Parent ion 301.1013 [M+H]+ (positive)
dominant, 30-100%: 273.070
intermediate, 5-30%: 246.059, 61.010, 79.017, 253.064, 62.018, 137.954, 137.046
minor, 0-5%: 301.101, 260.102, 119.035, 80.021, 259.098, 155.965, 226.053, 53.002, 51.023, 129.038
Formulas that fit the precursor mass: C11H19F3N2S2 (-0.5 ppm), C14H10F2N6 (+1.7 ppm), C14H21O3PS (-2.9 ppm); 23 CHNOPSFCl formulas within 5 ppm
Formula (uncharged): C14H10F2N6
Precursor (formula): C14H11F2N6+
Which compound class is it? Organoheterocyclic compounds > Imidazopyrimidines > Purines and purine derivatives
What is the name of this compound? Cruzain-IN-1
Connectivity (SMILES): CCn1cnc2c(Nc3cc(F)cc(F)c3)nc(C#N)nc21
Instrument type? Orbitrap ID-X
Collision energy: NCE 45
